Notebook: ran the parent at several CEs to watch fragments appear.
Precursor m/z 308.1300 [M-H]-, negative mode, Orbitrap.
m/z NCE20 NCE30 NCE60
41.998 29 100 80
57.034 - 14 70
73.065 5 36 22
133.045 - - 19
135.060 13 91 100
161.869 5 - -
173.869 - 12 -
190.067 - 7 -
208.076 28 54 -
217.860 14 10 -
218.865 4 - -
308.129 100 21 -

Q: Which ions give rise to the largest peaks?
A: 41.998 CNO-
Q: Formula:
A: C16H20FNO4
Q: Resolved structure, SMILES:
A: CC(C)(C)OC(=O)N1CC(C(=O)O)C(c2cccc(F)c2)C1
